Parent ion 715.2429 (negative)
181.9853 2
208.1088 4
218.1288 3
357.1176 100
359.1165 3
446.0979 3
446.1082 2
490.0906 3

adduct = [2M-H]-
neutral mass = 358.1253
formula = C15H17F3N4O3
precursor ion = C30H33F6N8O6-
fragments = 357.1176 C15H16F3N4O3-, 208.1088 C10H14N3O2-
smiles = CC1Cc2c(nn(C)c2C(=O)NCc2cc(C(F)(F)F)no2)C(C)O1
instrument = Bruker timsTOF Pro 2
collision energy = 20 eV
ccs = 249.3
